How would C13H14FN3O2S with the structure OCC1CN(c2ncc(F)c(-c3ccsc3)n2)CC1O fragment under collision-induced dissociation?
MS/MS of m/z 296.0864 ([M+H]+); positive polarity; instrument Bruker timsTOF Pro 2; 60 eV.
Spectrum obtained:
83.030 <22>
108.025 <19>
127.002 <32>
151.997 <53>
154.013 <35>
159.002 <22>
179.008 <100>
181.024 <17>
208.035 <34>
220.035 <22>
232.035 <14>
246.050 <19>
